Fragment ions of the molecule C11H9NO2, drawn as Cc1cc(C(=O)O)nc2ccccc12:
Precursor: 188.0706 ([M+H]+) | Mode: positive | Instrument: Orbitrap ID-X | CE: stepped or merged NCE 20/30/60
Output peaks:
strong, 30-100%	160.075 [C10H10NO+] 115.054 188.070 [C11H10NO2+]
medium, 5-30%	116.049 142.065 [C10H8N+] 140.049 [C10H6N+]
